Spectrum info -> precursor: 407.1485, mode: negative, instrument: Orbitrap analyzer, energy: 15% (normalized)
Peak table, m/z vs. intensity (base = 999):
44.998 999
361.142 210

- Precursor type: [M+HCOO]-
- what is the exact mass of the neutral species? 362.1510
- Possible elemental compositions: C14H21F3N6S (+0.7 ppm), C13H23ClF4N4O (+1.8 ppm), C18H23ClN4O2 (-1.8 ppm), C14H29F2O4PS (+3.0 ppm); 47 CHNOPSFCl formulas within 5 ppm
- What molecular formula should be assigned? C18H23ClN4O2
- From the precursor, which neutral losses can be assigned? CH2O2 (formic acid from the adduct) to 361.142
- What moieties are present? amide; aniline nitrogen; benzene ring; piperidine; aryl chloride
- SMILES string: CCc1nnc(CNc2ccc(C(=O)N3CCCCC3C)c(Cl)c2)o1
